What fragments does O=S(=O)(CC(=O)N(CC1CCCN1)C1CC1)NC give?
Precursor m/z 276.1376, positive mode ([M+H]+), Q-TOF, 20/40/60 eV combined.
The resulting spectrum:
MAJOR, > 30 %	165.139 84.081 245.096
MODERATE, 5–30 %	276.138 219.080 141.139 82.066
